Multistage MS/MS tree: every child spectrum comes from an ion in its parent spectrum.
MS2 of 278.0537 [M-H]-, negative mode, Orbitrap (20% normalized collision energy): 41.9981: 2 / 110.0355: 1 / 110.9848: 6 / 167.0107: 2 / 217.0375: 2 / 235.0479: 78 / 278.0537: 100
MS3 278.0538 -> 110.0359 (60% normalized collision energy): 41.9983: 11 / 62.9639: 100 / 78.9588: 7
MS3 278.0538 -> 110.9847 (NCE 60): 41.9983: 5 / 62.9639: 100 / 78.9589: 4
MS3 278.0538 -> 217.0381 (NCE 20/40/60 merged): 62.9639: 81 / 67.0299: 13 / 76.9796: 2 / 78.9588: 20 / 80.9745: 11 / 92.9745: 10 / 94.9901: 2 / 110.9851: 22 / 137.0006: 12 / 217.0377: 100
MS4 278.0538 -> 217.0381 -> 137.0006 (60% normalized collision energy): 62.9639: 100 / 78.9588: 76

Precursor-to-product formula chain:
C8H13N3O6P- -(C4H9O5P)-> C4H4N3O-
C8H13N3O6P- -(C7H9N3O2)-> CH4O4P-
C8H13N3O6P- -(CH3NO2)-> C7H10N2O4P- -(C4H4N2)-> C3H6O4P-
{"formula": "C8H14N3O6P", "name": "Cidofovir", "smiles": "Nc1ccn(CC(CO)OCP(=O)(O)O)c(=O)n1"}
